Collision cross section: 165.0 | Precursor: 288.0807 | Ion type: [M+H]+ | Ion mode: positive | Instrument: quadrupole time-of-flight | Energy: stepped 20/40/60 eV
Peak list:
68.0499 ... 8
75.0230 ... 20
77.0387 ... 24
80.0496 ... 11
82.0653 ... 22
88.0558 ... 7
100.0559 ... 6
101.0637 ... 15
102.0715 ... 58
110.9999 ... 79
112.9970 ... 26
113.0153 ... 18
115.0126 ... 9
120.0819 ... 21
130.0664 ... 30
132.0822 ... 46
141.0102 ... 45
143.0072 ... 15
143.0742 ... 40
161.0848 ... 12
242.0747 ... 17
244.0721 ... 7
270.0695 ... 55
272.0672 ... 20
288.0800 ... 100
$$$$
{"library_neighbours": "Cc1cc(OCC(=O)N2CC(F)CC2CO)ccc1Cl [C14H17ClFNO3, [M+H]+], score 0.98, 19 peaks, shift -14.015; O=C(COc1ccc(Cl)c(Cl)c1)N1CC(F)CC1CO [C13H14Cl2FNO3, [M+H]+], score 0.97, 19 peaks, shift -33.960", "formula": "C13H15ClFNO3", "neutral_losses": "H2O (water) to 270.0695", "diagnostic_ions": "77.0387 = phenyl", "smiles": "O=C(COc1ccc(Cl)cc1)N1CC(F)CC1CO"}
